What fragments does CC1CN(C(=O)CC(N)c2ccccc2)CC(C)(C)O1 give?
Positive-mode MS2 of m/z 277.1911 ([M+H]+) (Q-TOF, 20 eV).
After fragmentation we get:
msms = [
    (156.103, 1000),
    (260.165, 84),
    (106.066, 60),
    (277.192, 55),
    (172.134, 33),
    (73.065, 32),
    (112.112, 23),
    (128.108, 21)
]
CCS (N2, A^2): 170.9
